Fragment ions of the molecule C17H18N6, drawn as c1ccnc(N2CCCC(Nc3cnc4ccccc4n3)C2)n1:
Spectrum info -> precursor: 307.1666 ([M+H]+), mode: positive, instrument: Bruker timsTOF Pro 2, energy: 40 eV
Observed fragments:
79.030 ... 0.03
96.056 ... 0.02
108.056 ... 0.36
133.064 ... 0.02
134.072 ... 0.71
160.088 ... 0.02
162.103 ... 1.00
170.073 ... 0.03
184.087 ... 0.04
212.119 ... 0.16
